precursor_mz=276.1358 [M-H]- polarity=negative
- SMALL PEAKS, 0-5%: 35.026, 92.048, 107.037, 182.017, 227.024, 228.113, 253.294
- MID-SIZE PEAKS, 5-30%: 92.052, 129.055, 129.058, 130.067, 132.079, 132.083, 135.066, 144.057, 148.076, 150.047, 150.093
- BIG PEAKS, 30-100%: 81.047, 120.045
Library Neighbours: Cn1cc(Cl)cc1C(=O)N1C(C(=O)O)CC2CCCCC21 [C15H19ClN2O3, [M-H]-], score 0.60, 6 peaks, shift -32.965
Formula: C14H19N3O3
Fragments: 150.093 C9H12NO-; 120.045 C7H6NO-; 81.047 C4H5N2-
Smiles: Cn1nccc1C(=O)N1C(C(=O)O)CC2CCCCC21
Instrument: Bruker timsTOF Pro 2
Collision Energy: 60 eV
Ccs: 235.8
